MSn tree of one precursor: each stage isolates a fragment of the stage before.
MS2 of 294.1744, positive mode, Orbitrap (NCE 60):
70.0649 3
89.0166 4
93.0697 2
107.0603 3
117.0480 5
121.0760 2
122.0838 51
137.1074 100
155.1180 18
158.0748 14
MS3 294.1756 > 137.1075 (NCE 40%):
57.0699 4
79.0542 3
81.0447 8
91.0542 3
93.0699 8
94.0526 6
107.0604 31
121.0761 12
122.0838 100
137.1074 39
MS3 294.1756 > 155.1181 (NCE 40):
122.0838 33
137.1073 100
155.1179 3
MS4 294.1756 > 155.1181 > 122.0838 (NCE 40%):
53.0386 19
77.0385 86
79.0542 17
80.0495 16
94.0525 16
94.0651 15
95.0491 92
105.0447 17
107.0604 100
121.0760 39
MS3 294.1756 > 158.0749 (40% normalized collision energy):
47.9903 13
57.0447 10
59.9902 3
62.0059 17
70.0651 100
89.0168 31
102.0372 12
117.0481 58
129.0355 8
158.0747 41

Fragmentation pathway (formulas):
C14H24N5S+ -(C6H11N3S)-> C8H13N2+
C14H24N5S+ -(C8H12N2)-> C6H12N3S+
ADDUCT: [M+H]+
FORMULA: C14H23N5S
SMILES: CCCc1nsc(N(C)Cc2cc(C(C)(C)C)n[nH]2)n1
